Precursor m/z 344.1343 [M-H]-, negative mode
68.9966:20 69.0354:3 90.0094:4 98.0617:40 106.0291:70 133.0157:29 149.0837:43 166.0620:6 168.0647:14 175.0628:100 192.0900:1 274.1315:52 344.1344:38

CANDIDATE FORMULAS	C14H18F3N5O2 (+0.9 ppm), C12H24FNO9 (-5.6 ppm), C13H28FNO4S2 (-8.1 ppm); 56 CHNOPSFCl formulas within 10 ppm
FORMULA	C14H18F3N5O2
FRAGMENTS	274.1315 C13H16N5O2-; 175.0628 C8H7N4O-; 106.0291 C6H4NO-
RDBE	7
GROUPS	alcohol; nitrile; urea; piperidine; pyrazole; trifluoromethyl
SMILES	CC(C)n1cc(C#N)c(NC(=O)N2CCC(O)(C(F)(F)F)CC2)n1
NAME	N-[4-cyano-1-(propan-2-yl)-1H-pyrazol-3-yl]-4-hydroxy-4-(trifluoromethyl)piperidine-1-carboxamide
INSTRUMENT	Bruker timsTOF Pro 2
COLLISION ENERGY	stepped 20/40/60 eV
CCS	182.6
